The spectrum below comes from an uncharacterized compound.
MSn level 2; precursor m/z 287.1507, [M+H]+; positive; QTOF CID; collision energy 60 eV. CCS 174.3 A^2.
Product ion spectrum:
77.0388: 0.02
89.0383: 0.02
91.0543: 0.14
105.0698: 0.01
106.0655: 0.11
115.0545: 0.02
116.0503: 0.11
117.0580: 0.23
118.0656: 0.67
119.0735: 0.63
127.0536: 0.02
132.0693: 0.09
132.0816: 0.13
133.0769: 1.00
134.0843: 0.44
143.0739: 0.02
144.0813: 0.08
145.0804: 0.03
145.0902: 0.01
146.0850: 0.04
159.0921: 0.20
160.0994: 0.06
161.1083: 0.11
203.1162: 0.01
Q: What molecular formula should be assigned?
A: C15H18N4O2
Q: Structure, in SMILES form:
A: CC(=O)N1CCc2cc(NC(C)c3nc(C)no3)ccc21
